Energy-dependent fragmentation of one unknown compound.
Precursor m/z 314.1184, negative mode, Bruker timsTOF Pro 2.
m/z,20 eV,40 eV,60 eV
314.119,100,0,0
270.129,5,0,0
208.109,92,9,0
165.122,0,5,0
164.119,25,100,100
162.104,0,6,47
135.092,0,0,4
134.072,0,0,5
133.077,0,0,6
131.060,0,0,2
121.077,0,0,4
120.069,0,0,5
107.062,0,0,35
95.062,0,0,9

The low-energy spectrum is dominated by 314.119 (C13H20N3O4S-), the high-energy spectrum by 164.119 (C9H14N3-).
{"adduct": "[M-H]-", "fragments": "208.109 C10H14N3O2-; 164.119 C9H14N3-; 162.104 C9H12N3-; 107.062 C6H7N2-", "formula": "C13H21N3O4S", "smiles": "CCCS(=O)(=O)N1CCCC(c2nc(C(=O)O)c(C)[nH]2)C1"}
